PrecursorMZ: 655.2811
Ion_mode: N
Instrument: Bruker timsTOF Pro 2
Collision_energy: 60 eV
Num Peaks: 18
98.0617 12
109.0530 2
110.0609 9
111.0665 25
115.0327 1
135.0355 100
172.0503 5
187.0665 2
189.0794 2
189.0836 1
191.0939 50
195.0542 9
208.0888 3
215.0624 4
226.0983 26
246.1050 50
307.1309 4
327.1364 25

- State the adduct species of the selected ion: [2M-H]-
- Neutral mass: 328.1448
- MolecularFormula: C16H17FN6O
- Give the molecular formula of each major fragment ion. 246.1050 C13H13FN3O-, 191.0939 C9H11N4O-, 135.0355 C7H4FN2-, 111.0665 C4H7N4-, 98.0617 C5H8NO-
- Predicted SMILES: CN(Cc1nnc[nH]1)C(=O)C1CCN(c2ccc(C#N)cc2F)C1
- Assigned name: 1-(4-cyano-2-fluorophenyl)-N-methyl-N-[(4H-1,2,4-triazol-3-yl)methyl]pyrrolidine-3-carboxamide
